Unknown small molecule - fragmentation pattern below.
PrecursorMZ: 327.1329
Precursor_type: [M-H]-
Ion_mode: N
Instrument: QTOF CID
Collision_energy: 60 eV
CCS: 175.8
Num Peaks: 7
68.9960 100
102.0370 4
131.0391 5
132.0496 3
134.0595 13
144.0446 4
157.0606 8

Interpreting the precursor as [M-H]- gives M = 327.1329 + 1.0073, i.e. 328.1402 Da.
The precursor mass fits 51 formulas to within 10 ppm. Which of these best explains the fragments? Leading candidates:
C16H19F3N2O2 +1.0 ppm, 100%
C9H19F3N8S -1.1 ppm, 100%
C9H16F4N8O +5.7 ppm, 100%
Candidates C16H19F3N2O2 and C9H19F3N8S share identical fragment coverage; final call C16H19F3N2O2 (+1.0 ppm, RDBE 7).
Identify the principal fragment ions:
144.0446 C9H6NO-, loss of C7H12F3NO
134.0595 C8H8NO-, loss of C8H10F3NO
68.9960 CF3-, loss of C15H18N2O2
Matched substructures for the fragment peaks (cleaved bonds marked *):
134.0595 *c1cccc(C(=O)NC)c1
68.9960 *C(F)(F)F
Verdict: CNC(=O)c1cccc(C(=O)NC2(C(F)(F)F)CCCCC2)c1 (formula C16H19F3N2O2).
Remember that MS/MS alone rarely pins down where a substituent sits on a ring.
